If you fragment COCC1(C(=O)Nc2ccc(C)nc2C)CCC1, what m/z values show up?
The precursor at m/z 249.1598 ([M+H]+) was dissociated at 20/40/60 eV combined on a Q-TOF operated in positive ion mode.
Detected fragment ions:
249.1608 100 C14H21N2O2+
221.1291 20 C12H17N2O2+
217.1341 4 C13H17N2O+
191.1185 8 C11H15N2O+
189.1393 12 C12H17N2+
189.1026 2 C11H13N2O+
163.1236 3 C10H15N2+
149.0716 58 C8H9N2O+
135.0922 7 C8H11N2+
124.0763 4 C7H10NO+
123.0922 7 C7H11N2+
122.0849 6 C7H10N2+
121.0768 11 C7H9N2+
106.0658 3 C7H8N+
94.0660 3 C6H8N+
80.0504 3 C5H6N+
